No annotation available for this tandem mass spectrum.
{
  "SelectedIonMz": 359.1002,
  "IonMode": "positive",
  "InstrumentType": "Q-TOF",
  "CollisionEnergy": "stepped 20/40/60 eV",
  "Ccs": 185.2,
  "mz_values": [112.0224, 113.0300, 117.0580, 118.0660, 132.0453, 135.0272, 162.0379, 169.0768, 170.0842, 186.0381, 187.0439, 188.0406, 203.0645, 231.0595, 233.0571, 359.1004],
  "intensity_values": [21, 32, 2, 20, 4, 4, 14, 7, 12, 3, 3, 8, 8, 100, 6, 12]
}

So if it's [M+H]+, the molecule itself is 359.1002 - 1.0073 = 358.0929 Da.
Of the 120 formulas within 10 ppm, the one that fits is C17H18N4OS2 (+2.0 ppm, RDBE 11).
Breaking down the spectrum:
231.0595 C12H11N2OS+, loss of C5H8N2S
203.0645 C11H11N2S+, loss of C6H8N2OS
188.0406 C10H8N2S+, loss of C7H11N2OS
186.0381 C11H8NS+, loss of C6H11N3OS
132.0453 C8H6NO+, loss of C9H13N3S2
118.0660 C8H8N+, loss of C9H11N3OS2
113.0300 C5H7NS+, loss of C12H12N3OS
112.0224 C5H6NS+, loss of C12H13N3OS
Annotation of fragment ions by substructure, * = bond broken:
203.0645 *c1cccc(NCc2nc(C)cs2)c1
188.0406 *c1cccc(NCc2nc(*)cs2)c1
132.0453 *CNc1cccc(C(*)=O)c1
Solution: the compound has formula C17H18N4OS2 and SMILES Cc1csc(CNc2cccc(C(=O)NC(C)c3nccs3)c2)n1.
